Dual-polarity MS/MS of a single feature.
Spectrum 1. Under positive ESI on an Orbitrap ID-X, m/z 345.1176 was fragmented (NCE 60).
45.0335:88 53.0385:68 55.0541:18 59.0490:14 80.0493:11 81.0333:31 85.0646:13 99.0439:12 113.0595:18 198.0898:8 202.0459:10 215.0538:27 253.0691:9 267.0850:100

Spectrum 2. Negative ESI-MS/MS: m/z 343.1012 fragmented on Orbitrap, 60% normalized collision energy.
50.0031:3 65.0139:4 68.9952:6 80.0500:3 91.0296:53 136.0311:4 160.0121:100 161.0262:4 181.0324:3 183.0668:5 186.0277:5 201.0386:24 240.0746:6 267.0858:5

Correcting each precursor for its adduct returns 344.1103 from 345.1176 as [M+H]+; 344.1085 from 343.1012 as [M-H]-.
formula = C14H15F3N4O3
fragments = from the [M+H]+ precursor, 267.0850 C12H10F3N4+; 215.0538 C8H6F3N4+; 81.0333 C5H5O+; 53.0385 C4H5+; 45.0335 C2H5O+
smiles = C1CC(COC)(C(=O)O)CN1c1nccn2nc(C(F)(F)F)cc12
